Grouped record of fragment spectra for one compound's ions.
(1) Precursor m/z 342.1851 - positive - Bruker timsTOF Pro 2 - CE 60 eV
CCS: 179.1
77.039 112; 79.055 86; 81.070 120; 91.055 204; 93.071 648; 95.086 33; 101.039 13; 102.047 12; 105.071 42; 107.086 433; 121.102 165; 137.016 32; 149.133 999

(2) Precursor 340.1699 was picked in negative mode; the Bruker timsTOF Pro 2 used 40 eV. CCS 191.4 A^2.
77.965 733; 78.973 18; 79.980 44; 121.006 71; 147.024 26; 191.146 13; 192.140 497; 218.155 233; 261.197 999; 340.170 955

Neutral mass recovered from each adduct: 341.1778 from 342.1851 as [M+H]+; 341.1772 from 340.1699 as [M-H]-.
Question: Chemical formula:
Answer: C16H27N3O3S
Question: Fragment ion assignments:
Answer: from the [M-H]- precursor, 261.197 C16H25N2O-; 218.155 C14H20NO-; 192.140 C12H18NO-; 121.006 C2H5N2O2S-; 77.965 NO2S-
Question: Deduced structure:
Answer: CC12CC3CC(C1)CC(C(=O)N1CCN(S(N)(=O)=O)CC1)(C3)C2
